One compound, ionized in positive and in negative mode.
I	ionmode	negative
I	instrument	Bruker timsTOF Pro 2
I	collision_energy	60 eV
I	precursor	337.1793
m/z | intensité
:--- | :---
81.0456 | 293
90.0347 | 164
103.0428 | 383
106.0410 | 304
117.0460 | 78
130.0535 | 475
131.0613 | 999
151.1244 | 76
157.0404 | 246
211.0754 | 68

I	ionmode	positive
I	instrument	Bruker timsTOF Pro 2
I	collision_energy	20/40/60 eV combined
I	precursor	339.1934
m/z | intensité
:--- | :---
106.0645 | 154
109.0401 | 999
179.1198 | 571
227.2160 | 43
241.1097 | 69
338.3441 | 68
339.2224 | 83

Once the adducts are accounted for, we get 338.1866 from 337.1793 as [M-H]-, 338.1861 from 339.1934 as [M+H]+.
formula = C18H22N6O
fragments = from the [M-H]- precursor, 131.0613 C8H7N2-; 130.0535 C8H6N2-; 106.0410 C5H4N3-; 103.0428 C7H5N-; 81.0456 C4H5N2-
smiles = CCC(CC)n1ncc(C(=O)Nc2cccc(-c3cn[nH]n3)c2)c1C
